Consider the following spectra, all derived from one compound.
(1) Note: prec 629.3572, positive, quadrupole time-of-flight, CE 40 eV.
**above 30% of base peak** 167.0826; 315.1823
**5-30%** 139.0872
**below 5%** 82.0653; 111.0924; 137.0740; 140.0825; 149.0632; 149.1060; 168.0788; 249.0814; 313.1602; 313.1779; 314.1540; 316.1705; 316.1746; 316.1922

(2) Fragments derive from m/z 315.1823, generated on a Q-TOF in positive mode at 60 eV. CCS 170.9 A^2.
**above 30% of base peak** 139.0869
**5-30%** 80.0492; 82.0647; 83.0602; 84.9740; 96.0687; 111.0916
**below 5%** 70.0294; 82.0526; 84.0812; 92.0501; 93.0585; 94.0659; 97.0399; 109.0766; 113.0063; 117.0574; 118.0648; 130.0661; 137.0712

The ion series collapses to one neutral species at 314.1750 from 629.3572 as [2M+H]+; 314.1750 from 315.1823 as [M+H]+.
1. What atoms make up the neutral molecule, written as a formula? C17H22N4O2
2. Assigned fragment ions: from the [2M+H]+ precursor, 315.1823 C17H23N4O2+, 167.0826 C8H11N2O2+, 139.0872 C7H11N2O+
3. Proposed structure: O=C1N(CC(=O)N2CCCC2c2cccnc2)CCN1C1CC1
